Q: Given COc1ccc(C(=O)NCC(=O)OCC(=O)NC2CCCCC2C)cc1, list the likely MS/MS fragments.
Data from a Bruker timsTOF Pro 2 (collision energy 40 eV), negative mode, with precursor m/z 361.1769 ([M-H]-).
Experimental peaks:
mz | Relative intensity | ion
92.0276 | 5 | C6H4O-
107.0510 | 16 | C7H7O-
112.1130 | 15 | C7H14N-
120.0221 | 36 | C7H4O2-
131.0382 | 4 | C8H5NO-
150.0320 | 5 | C8H6O3-
151.0404 | 19 | C8H7O3-
164.0713 | 7 | C9H10NO2-
170.1191 | 56 | C9H16NO2-
175.0278 | 100 | 
190.0507 | 17 | C10H8NO3-
208.0606 | 9 | C10H10NO4-
CCS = 188.3
